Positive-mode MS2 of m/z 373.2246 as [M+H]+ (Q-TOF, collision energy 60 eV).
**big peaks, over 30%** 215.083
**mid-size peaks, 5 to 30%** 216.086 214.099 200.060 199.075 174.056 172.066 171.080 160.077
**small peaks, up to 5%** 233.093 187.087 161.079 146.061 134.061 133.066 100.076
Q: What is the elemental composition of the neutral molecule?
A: C20H28N4O3
Q: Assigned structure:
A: COc1cccc(-c2nc(C(=O)NCC(C)CN3CCOCC3)c(C)[nH]2)c1
